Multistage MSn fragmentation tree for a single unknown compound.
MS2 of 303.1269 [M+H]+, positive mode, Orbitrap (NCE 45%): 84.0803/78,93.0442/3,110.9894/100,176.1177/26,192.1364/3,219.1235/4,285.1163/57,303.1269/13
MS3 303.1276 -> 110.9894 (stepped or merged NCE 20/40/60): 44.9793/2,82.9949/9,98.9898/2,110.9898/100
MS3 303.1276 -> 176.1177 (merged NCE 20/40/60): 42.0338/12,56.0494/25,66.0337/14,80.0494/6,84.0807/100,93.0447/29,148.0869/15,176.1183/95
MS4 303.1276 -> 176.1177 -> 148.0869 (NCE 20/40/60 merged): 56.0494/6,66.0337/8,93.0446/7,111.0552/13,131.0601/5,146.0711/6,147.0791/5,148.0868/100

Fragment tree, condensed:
C15H19N4OS+ -(C10H16N4)-> C5H3OS+
C15H19N4OS+ -(C5H5NOS)-> C10H14N3+ -(C2H4)-> C8H10N3+
{"formula": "C15H18N4OS", "smiles": "O=C(NCc1nccc(N2CCCCC2)n1)c1cccs1"}
